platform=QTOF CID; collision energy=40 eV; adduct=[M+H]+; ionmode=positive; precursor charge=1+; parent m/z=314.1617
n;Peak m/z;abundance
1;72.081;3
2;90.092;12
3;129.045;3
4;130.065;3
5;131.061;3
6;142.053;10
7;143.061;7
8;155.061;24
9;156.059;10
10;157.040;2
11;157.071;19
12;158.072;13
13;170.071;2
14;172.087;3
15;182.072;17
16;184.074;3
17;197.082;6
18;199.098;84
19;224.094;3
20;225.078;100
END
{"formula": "C16H19N5O2", "smiles": "n1(-c2cccc(C#N)c2)nc(NC(=O)NC(CC)CO)cc1C"}
